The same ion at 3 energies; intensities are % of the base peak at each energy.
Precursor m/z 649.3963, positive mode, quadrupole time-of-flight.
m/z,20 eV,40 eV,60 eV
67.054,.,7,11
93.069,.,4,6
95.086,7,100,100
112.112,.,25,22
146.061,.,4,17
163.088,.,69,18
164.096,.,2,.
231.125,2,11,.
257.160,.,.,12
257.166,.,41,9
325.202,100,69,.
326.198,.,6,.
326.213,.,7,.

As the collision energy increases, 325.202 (C19H25N4O+) gives way to 95.086 (C7H11+) as the dominant ion.
Adduct	[2M+H]+
Fragments	325.202 C19H25N4O+; 257.166 C16H21N2O+; 231.125 C12H15N4O+; 163.088 C9H11N2O+; 146.061 C9H8NO+; 112.112 C7H14N+; 95.086 C7H11+; 67.054 C5H7+
Formula	C19H24N4O
Smiles	O=C(NCc1ccc(Cn2cccn2)cc1)NC(C1CC1)C1CC1
